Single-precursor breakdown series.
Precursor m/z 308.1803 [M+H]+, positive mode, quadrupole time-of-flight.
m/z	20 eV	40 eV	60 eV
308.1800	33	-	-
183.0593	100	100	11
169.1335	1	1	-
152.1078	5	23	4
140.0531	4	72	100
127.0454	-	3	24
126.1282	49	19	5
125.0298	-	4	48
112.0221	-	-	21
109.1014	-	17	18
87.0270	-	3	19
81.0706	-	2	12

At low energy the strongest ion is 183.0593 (C8H11N2OS+), but at high energy 140.0531 (C7H10NS+) outgrows it.
FORMULA: C16H25N3OS
SMILES: CCc1cnc(CCNC(=O)N2CCC3CCCCC32)s1
